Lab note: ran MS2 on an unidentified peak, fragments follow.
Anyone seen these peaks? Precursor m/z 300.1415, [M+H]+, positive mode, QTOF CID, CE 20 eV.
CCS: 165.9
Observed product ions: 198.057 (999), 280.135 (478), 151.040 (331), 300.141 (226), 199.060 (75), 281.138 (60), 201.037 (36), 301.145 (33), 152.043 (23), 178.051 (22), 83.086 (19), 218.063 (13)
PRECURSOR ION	C15H20F2NO3+
NEUTRAL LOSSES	FH (hydrogen fluoride) to 280.135
FORMULA	C15H19F2NO3
GROUPS	amide, methoxy, benzene ring
SMILES	COc1ccc(C(=O)NCC2(C)CCC2)c(OC(F)F)c1
